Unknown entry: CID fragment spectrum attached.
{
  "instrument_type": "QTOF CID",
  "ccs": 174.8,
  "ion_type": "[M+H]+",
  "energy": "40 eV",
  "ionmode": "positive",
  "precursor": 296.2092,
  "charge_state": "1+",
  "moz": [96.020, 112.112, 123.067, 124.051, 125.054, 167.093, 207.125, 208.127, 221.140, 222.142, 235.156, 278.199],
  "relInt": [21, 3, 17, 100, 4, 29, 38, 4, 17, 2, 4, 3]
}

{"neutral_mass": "295.2008", "precursor_ion": "C14H26N5O2+", "fragments": "278.199 C14H24N5O+, 235.156 C12H19N4O+, 221.140 C11H17N4O+, 207.125 C10H15N4O+, 167.093 C7H11N4O+, 124.051 C5H6N3O+, 123.067 C5H7N4+, 96.020 C3H2N3O+", "formula": "C14H25N5O2", "rdbe": "5", "groups": "amide; alcohol; tertiary amine; piperazine", "smiles": "CCn1ncc(C(=O)N2CCN(CC(C)(C)O)CC2C)n1"}
